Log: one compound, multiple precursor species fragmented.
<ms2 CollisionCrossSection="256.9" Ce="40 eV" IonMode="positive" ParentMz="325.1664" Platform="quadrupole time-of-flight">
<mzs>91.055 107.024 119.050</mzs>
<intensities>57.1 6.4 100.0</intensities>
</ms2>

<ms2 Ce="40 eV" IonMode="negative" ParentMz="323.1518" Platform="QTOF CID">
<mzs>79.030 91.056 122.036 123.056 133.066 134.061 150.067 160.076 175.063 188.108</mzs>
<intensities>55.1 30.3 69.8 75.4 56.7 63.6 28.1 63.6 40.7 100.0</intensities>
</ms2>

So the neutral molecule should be 324.1591 from 325.1664 as [M+H]+, 324.1591 from 323.1518 as [M-H]-.
Molecular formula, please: C18H20N4O2. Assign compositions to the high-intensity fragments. from the [M+H]+ precursor, 119.050 C8H7O+; 107.024 C5H3N2O+; 91.055 C7H7+. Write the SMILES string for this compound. Cc1ccccc1C(=O)NC1CCN(C(=O)c2cncnc2)CC1. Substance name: 2-methyl-N-[1-(pyrimidine-5-carbonyl)piperidin-4-yl]benzamide.
